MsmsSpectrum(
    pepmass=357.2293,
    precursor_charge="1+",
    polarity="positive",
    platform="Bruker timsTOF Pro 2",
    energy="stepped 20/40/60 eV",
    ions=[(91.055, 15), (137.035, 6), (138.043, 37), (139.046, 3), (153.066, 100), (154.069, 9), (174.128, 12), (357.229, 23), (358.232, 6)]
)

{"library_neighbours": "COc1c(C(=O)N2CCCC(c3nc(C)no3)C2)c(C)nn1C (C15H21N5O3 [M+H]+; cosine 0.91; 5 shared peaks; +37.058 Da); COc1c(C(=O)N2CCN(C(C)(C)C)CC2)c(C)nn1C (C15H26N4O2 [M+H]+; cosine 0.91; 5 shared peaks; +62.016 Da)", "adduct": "[M+H]+", "neutral_mass": "356.2212", "candidate_formulas": "C20H28N4O2 (+2.2 ppm), C10H29FN10OS (-2.9 ppm), C19H33ClN2O2 (-2.9 ppm), C19H32O6 (+6.0 ppm); 35 CHNOPSFCl formulas within 10 ppm", "formula": "C20H28N4O2", "fragments": "153.066 C7H9N2O2+; 138.043 C6H6N2O2+; 91.055 C7H7+", "groups": "amide; methoxy; tertiary amine; benzene ring; piperidine; pyrazole", "smiles": "COc1c(C(=O)N(C)C2CCN(Cc3ccccc3)CC2)c(C)nn1C"}
